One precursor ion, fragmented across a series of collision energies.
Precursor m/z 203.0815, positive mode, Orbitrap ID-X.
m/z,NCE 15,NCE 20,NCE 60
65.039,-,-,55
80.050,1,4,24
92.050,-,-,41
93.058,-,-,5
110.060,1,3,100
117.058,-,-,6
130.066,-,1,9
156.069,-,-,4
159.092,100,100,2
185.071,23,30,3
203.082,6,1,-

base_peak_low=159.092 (C10H11N2+); base_peak_high=110.060 (C6H8NO+)
Ion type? [M+H]+
Major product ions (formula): 185.071 C11H9N2O+; 159.092 C10H11N2+; 110.060 C6H8NO+; 92.050 C6H6N+; 80.050 C5H6N+; 65.039 C5H5+
Proposed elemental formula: C11H10N2O2
Structure, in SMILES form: c1cccnc1Cn1cccc1C(=O)O
